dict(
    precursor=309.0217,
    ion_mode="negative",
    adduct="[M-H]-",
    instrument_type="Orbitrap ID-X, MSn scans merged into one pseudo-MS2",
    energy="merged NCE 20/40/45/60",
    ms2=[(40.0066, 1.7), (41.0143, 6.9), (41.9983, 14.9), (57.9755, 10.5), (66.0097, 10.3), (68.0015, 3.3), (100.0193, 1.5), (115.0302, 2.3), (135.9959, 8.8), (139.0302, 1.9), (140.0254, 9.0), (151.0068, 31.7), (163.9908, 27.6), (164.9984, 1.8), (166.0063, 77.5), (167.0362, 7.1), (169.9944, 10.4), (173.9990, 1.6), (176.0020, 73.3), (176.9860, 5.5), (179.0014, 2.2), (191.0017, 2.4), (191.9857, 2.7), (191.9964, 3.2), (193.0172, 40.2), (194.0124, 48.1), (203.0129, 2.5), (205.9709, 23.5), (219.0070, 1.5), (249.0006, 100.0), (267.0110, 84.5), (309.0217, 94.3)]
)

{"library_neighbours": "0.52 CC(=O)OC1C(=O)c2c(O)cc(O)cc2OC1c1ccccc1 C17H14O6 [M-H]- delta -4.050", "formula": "C12H11ClN4O2S", "fragments": "267.0110 C10H8ClN4OS-; 249.0006 C10H6ClN4S-; 176.0020 C8H3ClN3-; 166.0063 C8H5ClNO-; 41.9983 CNO-", "groups": "amide; thioether; benzene ring; aryl chloride", "smiles": "CSc1nc(=O)c(-c2cc(Cl)ccc2NC(C)=O)n[nH]1"}
